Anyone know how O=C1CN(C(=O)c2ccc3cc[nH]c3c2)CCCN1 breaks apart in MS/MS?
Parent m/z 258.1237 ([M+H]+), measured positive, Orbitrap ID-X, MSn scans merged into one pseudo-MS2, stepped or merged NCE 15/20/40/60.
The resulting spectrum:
ProductMz,abundance,ion
63.023,0.187,
89.039,0.629,
90.034,0.022,
95.049,0.021,
106.065,0.025,
107.049,0.043,
116.049,0.356,C8H6N+
134.060,0.368,
144.044,1.000,C9H6NO+
144.056,0.196,
258.124,0.073,C14H16N3O2+
